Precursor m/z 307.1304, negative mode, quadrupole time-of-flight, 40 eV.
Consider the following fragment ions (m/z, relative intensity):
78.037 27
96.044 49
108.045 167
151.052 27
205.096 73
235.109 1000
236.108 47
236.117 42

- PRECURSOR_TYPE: [M-H]-
- Formula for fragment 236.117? C12H16N2O3-
- Mass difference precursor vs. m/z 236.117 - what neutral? C3H3O2
- What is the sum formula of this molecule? C15H20N2O5
- Sum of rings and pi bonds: 7
- functional_groups: carboxylic acid; amide; methoxy; pyridine
- Molecular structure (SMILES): O=C(c1cc(OC)ccn1)N(CCC(=O)O)C1CCOCC1
- Name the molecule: 3-[1-(4-methoxypyridin-2-yl)-N-(oxan-4-yl)formamido]propanoic acid
